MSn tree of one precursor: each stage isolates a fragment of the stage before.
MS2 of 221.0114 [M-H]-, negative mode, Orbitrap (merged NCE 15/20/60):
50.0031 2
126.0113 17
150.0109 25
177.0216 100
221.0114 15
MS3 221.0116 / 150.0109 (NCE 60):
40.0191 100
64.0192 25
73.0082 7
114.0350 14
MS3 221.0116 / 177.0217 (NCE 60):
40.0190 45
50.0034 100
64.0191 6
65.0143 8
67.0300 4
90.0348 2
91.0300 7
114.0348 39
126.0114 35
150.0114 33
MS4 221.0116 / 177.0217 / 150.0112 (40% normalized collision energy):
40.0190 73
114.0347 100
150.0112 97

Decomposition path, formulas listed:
C10H6ClN2O2-, minus CO2 gives C9H6ClN2-, minus CHN gives C8H5ClN-
{"formula": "C10H7ClN2O2", "smiles": "O=C(O)c1cnn(-c2ccc(Cl)cc2)c1"}
